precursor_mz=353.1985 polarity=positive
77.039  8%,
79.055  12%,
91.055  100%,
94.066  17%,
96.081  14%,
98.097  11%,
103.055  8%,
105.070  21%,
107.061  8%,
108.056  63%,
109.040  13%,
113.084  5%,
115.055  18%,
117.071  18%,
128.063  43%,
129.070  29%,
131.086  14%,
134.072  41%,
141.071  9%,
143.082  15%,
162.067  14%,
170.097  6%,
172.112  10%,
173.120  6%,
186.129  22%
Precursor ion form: [M+H]+. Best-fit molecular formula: C20H24N4O2. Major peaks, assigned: 186.129 C13H16N+; 134.072 C7H8N3+; 129.070 C10H9+; 128.063 C10H8+; 115.055 C9H7+; 108.056 C5H6N3+; 105.070 C8H9+; 91.055 C7H7+. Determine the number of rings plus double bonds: 11. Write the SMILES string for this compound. o1nc(-c2cnn(C)c2)cc1CN1CCCC(CO)(c2ccccc2)C1. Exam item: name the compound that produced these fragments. (1-{[3-(1-methyl-1H-pyrazol-4-yl)-1,2-oxazol-5-yl]methyl}-3-phenylpiperidin-3-yl)methanol. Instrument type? Bruker timsTOF Pro 2. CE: 60 eV.
